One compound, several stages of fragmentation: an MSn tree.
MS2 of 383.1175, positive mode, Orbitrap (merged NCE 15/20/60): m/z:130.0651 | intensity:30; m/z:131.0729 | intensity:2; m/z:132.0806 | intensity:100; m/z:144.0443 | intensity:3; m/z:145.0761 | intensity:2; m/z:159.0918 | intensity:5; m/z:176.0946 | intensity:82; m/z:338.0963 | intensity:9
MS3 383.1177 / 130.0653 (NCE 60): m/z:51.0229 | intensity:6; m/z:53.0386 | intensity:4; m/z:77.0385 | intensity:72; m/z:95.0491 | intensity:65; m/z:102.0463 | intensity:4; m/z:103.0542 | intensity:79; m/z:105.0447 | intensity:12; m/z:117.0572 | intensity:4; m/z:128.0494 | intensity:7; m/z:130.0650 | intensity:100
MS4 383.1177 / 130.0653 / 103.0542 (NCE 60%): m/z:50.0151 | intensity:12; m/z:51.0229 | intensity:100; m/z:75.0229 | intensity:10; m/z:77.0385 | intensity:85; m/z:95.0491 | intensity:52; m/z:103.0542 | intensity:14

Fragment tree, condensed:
C19H19N4O3S+, minus C10H11N3O3S gives C9H8N+, minus CHN gives C8H7+
Adduct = [M+H]+
Formula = C19H18N4O3S
Smiles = c1ccccc1-n1cc(S(=O)(=O)N2CCC(C(N)=O)c3ccccc32)cn1
